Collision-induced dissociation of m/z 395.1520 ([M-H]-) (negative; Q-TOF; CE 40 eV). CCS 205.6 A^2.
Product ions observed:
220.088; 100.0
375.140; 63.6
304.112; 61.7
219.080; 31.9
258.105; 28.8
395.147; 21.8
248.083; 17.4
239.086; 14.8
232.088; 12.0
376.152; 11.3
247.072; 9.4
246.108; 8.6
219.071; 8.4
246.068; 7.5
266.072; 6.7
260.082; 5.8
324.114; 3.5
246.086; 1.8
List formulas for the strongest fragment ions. 376.152 C21H20N4O3-; 375.140 C21H19N4O3-; 260.082 C16H10N3O-. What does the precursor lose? FH (hydrogen fluoride) to 375.140. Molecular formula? C21H21FN4O3. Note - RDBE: 13. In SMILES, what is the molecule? c1ccc(Cc2nc3cc(NC(=O)COC4CN(C(C)=O)C4)ccc3[nH]2)c(F)c1.
